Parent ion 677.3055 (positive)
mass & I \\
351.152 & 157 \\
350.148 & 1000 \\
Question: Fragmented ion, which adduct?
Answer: [2M+Na]+
Question: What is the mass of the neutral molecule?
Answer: 327.1583
Question: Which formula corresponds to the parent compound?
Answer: C18H21N3O3
Question: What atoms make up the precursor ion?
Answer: C36H42N6NaO6+
Question: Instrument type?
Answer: Bruker timsTOF Pro 2
Question: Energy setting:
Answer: 20 eV
Question: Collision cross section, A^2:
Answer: 253.8
